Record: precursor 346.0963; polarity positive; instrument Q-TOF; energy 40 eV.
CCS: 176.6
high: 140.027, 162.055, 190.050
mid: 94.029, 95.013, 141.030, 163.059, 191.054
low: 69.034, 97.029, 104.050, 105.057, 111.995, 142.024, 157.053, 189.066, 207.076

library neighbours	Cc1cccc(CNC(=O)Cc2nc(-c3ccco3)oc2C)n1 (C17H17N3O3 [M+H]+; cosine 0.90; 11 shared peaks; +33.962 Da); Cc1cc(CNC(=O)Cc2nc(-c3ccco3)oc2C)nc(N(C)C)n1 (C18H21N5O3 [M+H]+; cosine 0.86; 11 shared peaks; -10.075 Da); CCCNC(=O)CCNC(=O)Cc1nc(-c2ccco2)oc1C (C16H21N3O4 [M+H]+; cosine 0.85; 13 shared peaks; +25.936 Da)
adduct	[M+H]+
neutral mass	345.0880
formula	C17H16ClN3O3
fragments	190.050 C10H8NO3+; 162.055 C9H8NO2+; 140.027 C7H7ClN+
smiles	Cc1oc(-c2ccco2)nc1CC(=O)NC(C)c1ccc(Cl)cn1
